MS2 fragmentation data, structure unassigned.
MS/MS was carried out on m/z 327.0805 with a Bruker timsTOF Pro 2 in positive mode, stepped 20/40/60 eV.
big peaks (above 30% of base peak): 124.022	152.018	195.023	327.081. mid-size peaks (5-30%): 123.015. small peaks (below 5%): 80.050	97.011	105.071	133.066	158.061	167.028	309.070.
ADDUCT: [M+H]+
PRECURSOR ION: C17H15N2O3S+
FRAGMENTS: 152.018 C7H6NOS+, 124.022 C6H6NS+, 123.015 C6H5NS+
FORMULA: C17H14N2O3S
SMILES: O=C(NC1c2ccccc2CC1O)c1cnc(-c2ccco2)s1
